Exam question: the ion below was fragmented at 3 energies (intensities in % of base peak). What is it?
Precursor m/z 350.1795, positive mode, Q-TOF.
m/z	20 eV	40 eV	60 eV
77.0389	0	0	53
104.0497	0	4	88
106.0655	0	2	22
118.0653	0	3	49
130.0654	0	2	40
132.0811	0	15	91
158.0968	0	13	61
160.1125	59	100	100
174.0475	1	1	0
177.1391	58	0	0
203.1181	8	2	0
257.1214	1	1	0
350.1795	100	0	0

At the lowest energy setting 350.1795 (C17H22F2N5O+) is the base peak; at the highest, 160.1125 (C11H14N+) is.
Adduct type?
[M+H]+
Molecular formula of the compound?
C17H21F2N5O
Inferred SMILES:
O=C(Nc1cnn(CC(F)F)c1)NC1CCCN(c2ccccc2)C1
